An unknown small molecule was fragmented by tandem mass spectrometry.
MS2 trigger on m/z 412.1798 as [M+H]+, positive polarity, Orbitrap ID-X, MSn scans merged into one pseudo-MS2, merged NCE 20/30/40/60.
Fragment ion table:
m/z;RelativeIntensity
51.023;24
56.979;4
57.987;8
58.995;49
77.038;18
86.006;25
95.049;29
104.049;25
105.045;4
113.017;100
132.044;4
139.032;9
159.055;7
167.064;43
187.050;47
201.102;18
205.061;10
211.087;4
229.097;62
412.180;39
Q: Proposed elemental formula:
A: C21H25N5O2S
Q: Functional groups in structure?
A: amide, benzene ring, piperidine, pyrazole, thiazole
Q: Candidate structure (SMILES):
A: CCCOc1cn(-c2ccccc2)nc1C(=O)NC1CCN(c2nccs2)CC1
Q: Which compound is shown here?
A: 1-phenyl-4-propoxy-N-[1-(1,3-thiazol-2-yl)piperidin-4-yl]-1H-pyrazole-3-carboxamide
